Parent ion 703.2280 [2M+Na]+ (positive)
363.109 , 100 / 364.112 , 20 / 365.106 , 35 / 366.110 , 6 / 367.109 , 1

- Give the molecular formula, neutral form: C16H21ClN2O4
- Which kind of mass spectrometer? Bruker timsTOF Pro 2
- Collision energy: 20 eV
- Collision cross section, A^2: 263.4
